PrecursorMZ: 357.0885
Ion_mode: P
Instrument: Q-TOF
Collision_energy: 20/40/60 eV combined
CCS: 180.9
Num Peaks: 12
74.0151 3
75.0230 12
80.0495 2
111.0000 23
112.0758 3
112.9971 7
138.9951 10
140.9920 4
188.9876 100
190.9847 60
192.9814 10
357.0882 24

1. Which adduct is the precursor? [M+H]+
2. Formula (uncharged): C15H18Cl2N4O2
3. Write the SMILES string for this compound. COc1cc(Cl)c(CN2CC(OC)C(c3c[nH]nn3)C2)cc1Cl
